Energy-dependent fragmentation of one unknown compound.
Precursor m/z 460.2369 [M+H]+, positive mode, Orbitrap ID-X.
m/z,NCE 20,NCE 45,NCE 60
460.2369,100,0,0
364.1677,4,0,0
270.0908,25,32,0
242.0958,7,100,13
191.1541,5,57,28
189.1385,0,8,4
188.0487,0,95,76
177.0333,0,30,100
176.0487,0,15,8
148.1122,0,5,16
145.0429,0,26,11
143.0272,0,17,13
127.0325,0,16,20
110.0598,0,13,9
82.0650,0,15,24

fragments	270.0908 C11H16N3O3S+; 242.0958 C10H16N3O2S+; 191.1541 C12H19N2+; 188.0487 C6H10N3O2S+; 176.0487 C5H10N3O2S+; 148.1122 C10H14N+; 145.0429 C5H9N2OS+; 143.0272 C5H7N2OS+
formula	C23H33N5O3S
name	1-(2,5-DIMETHYLPHENYL)-4-{1-[(1-ETHYL-1H-IMIDAZOL-4-YL)SULFONYL]PIPERIDINE-4-CARBONYL}PIPERAZINE
smiles	N1(S(=O)(=O)c2cn(CC)cn2)CCC(C(=O)N2CCN(c3cc(C)ccc3C)CC2)CC1
